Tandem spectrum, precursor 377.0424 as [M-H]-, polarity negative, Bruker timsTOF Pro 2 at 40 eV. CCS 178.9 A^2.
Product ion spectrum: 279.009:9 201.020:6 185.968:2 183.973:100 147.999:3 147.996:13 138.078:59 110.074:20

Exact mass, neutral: 378.0511. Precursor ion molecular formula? C14H11Cl2N8O-. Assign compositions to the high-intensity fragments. 138.078 C5H8N5-; 110.074 C5H8N3-. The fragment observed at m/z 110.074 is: C5H8N3-. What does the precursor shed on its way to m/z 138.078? C9H3Cl2N3O. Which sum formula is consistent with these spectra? C14H12Cl2N8O. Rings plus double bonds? 12. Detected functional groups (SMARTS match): amide; benzene ring; pyrrolidine; aryl chloride. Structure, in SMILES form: O=C(c1cnnn1-c1cccc(Cl)c1Cl)N1CCCC1c1nnn[nH]1.
